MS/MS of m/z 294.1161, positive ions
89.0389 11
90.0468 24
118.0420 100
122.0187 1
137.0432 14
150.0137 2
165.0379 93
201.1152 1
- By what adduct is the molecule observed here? [M+H]+
- Which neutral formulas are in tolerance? C15H19NO3S (+0.9 ppm), C12H17F2NO5 (+4.6 ppm), C11H18F2N3O2P (-5.6 ppm), C7H18ClF2N5O3 (+7.5 ppm), C12H21Cl2N3O (+9.1 ppm); 26 CHNOPSFCl formulas within 10 ppm
- Formula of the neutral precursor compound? C15H19NO3S
- Exercise: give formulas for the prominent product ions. 165.0379 C9H9OS+; 137.0432 C8H9S+; 118.0420 C8H6O+; 90.0468 C7H6+; 89.0389 C7H5+
- Proposed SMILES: CSCc1ccc(C(=O)N2CCC(C)(C(=O)O)C2)cc1
- Which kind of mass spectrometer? Bruker timsTOF Pro 2
- Collision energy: 40 eV
- CCS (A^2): 171.6
